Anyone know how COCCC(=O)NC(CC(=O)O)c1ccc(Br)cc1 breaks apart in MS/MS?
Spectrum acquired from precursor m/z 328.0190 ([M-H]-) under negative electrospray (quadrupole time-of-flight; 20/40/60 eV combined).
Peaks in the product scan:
high (over 30%): 102.0570 [C4H8NO2-] 241.9827 [C9H9BrNO2-] 328.0201 [C13H15BrNO4-]
mid (5 to 30%): 78.9198 [Br-] 295.9931 [C12H11BrNO3-]
low (up to 5%): 180.9676 [C8H6Br-] 284.0293 [C12H15BrNO2-]
